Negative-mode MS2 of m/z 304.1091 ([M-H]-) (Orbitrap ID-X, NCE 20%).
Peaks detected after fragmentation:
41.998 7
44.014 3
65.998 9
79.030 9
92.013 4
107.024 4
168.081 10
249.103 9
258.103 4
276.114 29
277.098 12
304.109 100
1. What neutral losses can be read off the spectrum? CHN (hydrogen cyanide) to 277.098, CO (carbon monoxide) to 276.114
2. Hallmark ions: 41.998 = cyanate
3. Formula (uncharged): C18H15N3O2
4. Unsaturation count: 13
5. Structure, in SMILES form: O=C(NN=Cc1ccoc1)c1cc(C2CC2)nc2ccccc12
